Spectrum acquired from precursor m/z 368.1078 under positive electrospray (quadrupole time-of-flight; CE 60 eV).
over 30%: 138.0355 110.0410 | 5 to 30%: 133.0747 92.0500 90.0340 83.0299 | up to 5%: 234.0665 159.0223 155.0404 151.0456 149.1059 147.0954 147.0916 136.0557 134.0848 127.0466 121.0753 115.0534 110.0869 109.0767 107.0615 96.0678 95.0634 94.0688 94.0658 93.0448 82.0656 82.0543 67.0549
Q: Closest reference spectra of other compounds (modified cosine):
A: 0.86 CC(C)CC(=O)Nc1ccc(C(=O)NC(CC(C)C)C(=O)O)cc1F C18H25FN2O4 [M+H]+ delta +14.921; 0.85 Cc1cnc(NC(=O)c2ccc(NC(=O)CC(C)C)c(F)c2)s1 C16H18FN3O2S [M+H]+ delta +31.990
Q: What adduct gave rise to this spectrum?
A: [M+H]+
Q: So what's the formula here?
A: C16H18FN3O4S
Q: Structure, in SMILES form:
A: CCc1nc(S(=O)(=O)Nc2ccc(C(=O)O)cc2F)cn1CC1CC1
Q: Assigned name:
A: 4-[1-(cyclopropylmethyl)-2-ethyl-1H-imidazole-4-sulfonamido]-3-fluorobenzoic acid
